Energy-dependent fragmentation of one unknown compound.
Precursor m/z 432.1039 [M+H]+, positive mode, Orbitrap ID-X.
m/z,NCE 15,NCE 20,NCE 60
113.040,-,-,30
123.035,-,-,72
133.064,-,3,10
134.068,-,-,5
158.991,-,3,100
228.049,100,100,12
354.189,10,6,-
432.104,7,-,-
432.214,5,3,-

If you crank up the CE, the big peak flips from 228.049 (C10H11FNO2S+) to 158.991 (C6H4FO2S+).
Annotate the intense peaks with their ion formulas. 228.049 C10H11FNO2S+; 158.991 C6H4FO2S+
What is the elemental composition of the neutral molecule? C20H18FN3O5S
Structure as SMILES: C1(C(=O)Nc2cccc3c2C(=O)N(C)C3=O)CCCN1S(=O)(=O)c1ccc(F)cc1
